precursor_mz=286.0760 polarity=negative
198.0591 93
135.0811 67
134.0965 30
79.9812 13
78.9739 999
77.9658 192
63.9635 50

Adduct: [M-H]-
Candidate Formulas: C12H17NO5S (+1.9 ppm), C8H8F3N9 (-7.7 ppm), C10H11F6N3 (-8.5 ppm), C12H14FNO6 (+9.6 ppm); 35 CHNOPSFCl formulas within 10 ppm
Formula: C12H17NO5S
Fragments: 198.0591 C9H12NO2S-, 78.9739 HNO2S-, 77.9658 NO2S-
Groups: carboxylic acid, alcohol, sulfonamide, benzene ring
Smiles: Cc1cc(C)c(S(=O)(=O)NCC(O)C(=O)O)c(C)c1
Instrument: Bruker timsTOF Pro 2
Collision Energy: 60 eV
Ccs: 163.3
